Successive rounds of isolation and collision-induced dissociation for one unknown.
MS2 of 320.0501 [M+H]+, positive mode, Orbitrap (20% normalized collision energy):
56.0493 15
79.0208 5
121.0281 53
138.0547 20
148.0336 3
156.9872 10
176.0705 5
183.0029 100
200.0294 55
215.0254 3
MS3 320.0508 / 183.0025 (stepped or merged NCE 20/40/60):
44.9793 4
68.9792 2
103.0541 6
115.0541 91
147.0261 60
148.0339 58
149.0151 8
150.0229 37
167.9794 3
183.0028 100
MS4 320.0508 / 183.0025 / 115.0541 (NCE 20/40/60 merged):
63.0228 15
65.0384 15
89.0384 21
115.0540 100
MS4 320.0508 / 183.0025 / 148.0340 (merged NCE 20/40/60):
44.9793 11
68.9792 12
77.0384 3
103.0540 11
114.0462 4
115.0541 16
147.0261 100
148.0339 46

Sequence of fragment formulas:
C16H15ClNO2S+, minus C7H7NO2 gives C9H8ClS+, minus ClHS gives C9H7+
C16H15ClNO2S+, minus C7H7NO2 gives C9H8ClS+, minus Cl gives C9H8S+
Elemental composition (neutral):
C16H14ClNO2S
Resolved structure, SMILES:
O=C1NC(CCSc2ccc(Cl)cc2)Oc2ccccc21
